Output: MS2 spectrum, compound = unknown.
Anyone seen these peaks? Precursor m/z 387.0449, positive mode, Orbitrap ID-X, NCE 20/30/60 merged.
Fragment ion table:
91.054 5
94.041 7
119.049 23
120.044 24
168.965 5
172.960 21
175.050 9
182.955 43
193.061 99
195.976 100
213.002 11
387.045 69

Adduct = [M+H]+
Formula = C17H15BrN4O2
Smiles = c1cc(Br)ccc1C(C)=NNC(=O)c1cc(-c2ccc(C)o2)[nH]n1
